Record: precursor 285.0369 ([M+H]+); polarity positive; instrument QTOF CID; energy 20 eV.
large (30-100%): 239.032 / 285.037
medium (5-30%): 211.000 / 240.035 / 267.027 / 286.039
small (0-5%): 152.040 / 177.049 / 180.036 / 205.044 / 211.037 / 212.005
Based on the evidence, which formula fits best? C11H12N2O3S2. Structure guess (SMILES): Cc1csc2nc(CSC(C)C(=O)O)cc(=O)n12.
